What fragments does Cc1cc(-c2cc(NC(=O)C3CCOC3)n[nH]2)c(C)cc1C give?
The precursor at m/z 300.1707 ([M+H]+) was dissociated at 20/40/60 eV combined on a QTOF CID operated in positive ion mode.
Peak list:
(91.0549, 0.06) (119.0863, 0.07)[C9H11+] (130.0670, 0.04) (144.0815, 0.08) (145.0887, 0.09) (158.0970, 0.10) (160.1098, 0.06) (161.1091, 0.03) (169.0761, 0.02)[C11H9N2+] (170.0871, 0.03) (185.1073, 0.05)[C12H13N2+] (187.1126, 0.03) (202.1345, 0.71)[C12H16N3+] (212.1187, 0.07)[C13H14N3+] (214.1342, 0.12)[C13H16N3+] (228.1134, 0.06)[C13H14N3O+] (252.1499, 0.10)[C16H18N3+] (282.1601, 0.23)[C17H20N3O+] (300.1710, 1.00)[C17H22N3O2+]
